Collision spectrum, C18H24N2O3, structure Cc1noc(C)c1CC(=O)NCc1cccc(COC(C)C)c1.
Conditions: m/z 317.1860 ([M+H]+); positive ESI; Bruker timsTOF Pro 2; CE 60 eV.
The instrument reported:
68.049=22.9, 77.039=100.0, 78.033=15.4, 79.054=48.8, 80.049=18.2
90.032=22.6, 91.053=16.5, 105.045=86.0, 105.070=29.9, 120.080=20.9
121.065=47.5, 133.041=17.6, 135.054=21.6, 145.039=18.2, 161.034=40.9
195.055=29.3
